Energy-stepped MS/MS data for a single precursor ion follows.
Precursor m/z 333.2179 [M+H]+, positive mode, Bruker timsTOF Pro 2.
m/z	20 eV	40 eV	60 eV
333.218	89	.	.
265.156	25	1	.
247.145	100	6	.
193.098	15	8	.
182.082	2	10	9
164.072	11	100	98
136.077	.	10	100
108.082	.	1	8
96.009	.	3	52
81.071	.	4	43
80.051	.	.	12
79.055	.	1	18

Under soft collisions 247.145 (C14H19N2O2+) leads; under hard collisions 136.077 (C8H10NO+) leads.
Propose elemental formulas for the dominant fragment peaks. 265.156 C14H21N2O3+, 247.145 C14H19N2O2+, 193.098 C10H13N2O2+, 164.072 C9H10NO2+, 136.077 C8H10NO+, 96.009 C4H2NO2+, 81.071 C6H9+, 80.051 C5H6N+. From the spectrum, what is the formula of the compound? C19H28N2O3. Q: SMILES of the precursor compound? O=C(c1coc(C2CCCC2)n1)N1CCC(OC2CCCC2)CC1.
